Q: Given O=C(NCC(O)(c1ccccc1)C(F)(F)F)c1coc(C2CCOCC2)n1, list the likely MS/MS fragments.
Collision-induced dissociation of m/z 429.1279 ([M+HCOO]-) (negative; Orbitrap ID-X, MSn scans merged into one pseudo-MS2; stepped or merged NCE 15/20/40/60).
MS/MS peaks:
mz_values <- c(313.1194, 383.1223, 207.0776, 44.9978, 128.0718, 270.1136, 67.0301, 41.9984, 152.0716, 160.0403, 208.0853, 68.9956)
intensity_values <- c(100, 43, 18, 14, 14, 12, 9, 9, 7, 7, 6, 6)
